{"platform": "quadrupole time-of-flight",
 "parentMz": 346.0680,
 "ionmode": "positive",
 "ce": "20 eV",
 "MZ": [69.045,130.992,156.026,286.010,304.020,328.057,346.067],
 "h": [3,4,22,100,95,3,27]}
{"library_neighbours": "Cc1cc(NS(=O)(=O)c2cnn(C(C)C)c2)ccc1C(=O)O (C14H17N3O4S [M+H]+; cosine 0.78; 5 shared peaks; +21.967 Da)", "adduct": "[M+H]+", "formula": "C13H13F2N3O4S", "smiles": "CC(C)n1cc(S(=O)(=O)Nc2cc(F)c(C(=O)O)c(F)c2)cn1"}
